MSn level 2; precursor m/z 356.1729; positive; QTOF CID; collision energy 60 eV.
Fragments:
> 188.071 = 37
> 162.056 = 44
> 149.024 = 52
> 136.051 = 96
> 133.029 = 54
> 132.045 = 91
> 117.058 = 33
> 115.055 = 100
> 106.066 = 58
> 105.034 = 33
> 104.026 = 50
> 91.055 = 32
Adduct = [M+H]+
Precursor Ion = C18H22N5O3+
Diagnostic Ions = 105.034 = benzoyl
Formula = C18H21N5O3
Rdbe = 11
Smiles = CNC(=O)Cn1nc(NC(=O)c2cccc(C(=O)NC3CC3)c2)cc1C
